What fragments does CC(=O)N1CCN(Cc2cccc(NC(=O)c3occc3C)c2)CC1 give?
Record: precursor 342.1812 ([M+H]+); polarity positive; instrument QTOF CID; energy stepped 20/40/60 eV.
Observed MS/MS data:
342.182 ... 67 (C19H24N3O3+)
300.172 ... 16 (C17H22N3O2+)
214.087 ... 58 (C13H12NO2+)
186.092 ... 44 (C12H12NO+)
184.077 ... 9 (C12H10NO+)
158.061 ... 25 (C10H8NO+)
132.046 ... 100 (C8H6NO+)
109.029 ... 8 (C6H5O2+)
